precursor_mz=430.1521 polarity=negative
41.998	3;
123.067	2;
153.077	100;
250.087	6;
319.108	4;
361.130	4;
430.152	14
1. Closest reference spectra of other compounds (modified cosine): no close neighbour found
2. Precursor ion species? [M-H]-
3. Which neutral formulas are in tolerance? C23H21N5O4 (+0.1 ppm), C21H23F2N5OS (+0.6 ppm), C16H26F4N3O4P (-0.8 ppm), C11H24F2N9O5P (-2.9 ppm), C13H27F6N5S2 (-4.2 ppm); 84 CHNOPSFCl formulas within 5 ppm
4. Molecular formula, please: C23H21N5O4
5. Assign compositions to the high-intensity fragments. 319.108 C19H15N2O3-; 250.087 C16H12NO2-; 153.077 C6H9N4O-
6. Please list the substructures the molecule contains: ester; alcohol; methoxy; urea; benzene ring; alkyne
7. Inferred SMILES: COC(=O)c1cccc(C#Cc2cccc(NC(=O)N3CCn4nnc(CO)c4C3)c2)c1
8. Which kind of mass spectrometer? Orbitrap ID-X
9. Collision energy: NCE 20
